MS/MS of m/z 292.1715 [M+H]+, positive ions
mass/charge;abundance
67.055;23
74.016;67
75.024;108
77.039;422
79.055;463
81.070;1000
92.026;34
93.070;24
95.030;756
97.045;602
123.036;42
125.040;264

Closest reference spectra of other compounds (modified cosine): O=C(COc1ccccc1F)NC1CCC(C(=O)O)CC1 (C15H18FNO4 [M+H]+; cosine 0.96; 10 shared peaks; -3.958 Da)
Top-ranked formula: C17H22FNO2
Annotate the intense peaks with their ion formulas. 125.040 C7H6FO+; 97.045 C6H6F+; 95.030 C6H4F+; 92.026 C6H4O+; 81.070 C6H9+; 74.016 C6H2+
Tentative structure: CC(NC(=O)COc1ccccc1F)C1CC2CCC1C2
Instrument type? Bruker timsTOF Pro 2
Collision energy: 60 eV
Collision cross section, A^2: 170.2
